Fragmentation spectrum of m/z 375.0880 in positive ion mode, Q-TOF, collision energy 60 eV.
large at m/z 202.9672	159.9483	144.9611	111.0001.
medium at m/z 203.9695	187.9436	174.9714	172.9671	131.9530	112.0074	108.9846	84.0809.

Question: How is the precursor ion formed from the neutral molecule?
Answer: [M+H]+
Question: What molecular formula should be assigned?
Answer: C16H20Cl2N2O4
Question: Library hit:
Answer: ethyl 4-(3,5-dichloro-4-methoxybenzamido)piperidine-1-carboxylate
Question: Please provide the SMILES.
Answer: CCOC(=O)N1CCC(NC(=O)c2cc(Cl)c(OC)c(Cl)c2)CC1
